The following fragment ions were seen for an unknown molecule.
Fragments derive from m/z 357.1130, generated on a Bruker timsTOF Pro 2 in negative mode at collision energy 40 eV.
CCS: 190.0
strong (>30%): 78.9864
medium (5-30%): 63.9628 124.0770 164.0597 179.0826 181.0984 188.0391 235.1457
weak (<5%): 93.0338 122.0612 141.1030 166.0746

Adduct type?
[M-H]-
How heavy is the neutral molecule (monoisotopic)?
358.1199
Q: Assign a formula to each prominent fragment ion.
235.1457 C13H19N2O2-; 188.0391 C7H10NO3S-; 181.0984 C9H13N2O2-; 179.0826 C9H11N2O2-; 124.0770 C7H10NO-; 93.0338 C6H5O-; 78.9864 CH3O2S-; 63.9628 O2S-
The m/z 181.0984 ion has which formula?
C9H13N2O2-
Which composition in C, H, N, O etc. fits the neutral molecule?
C15H22N2O6S
Structure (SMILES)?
Cc1oc(CN(C)C(=O)C2CCCCN2S(C)(=O)=O)cc1C(=O)O
